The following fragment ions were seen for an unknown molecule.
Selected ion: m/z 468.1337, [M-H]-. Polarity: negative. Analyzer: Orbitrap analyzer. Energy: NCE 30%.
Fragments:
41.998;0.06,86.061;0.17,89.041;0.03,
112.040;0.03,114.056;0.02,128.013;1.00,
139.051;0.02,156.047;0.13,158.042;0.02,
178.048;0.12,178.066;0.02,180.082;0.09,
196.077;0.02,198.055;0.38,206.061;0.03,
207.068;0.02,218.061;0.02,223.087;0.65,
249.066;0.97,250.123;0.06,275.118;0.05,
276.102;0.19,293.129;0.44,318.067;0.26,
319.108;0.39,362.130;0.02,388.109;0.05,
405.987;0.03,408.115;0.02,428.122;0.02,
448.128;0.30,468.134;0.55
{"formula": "C22H20F5N3O3", "class": "Organoheterocyclic compounds > Benzazepines > Dibenzazepines", "smiles": "O=C(NCC(F)(F)C(F)(F)F)C(C)(C)C(=O)NC1C(=O)Nc2ccccc2-c2ccccc21"}
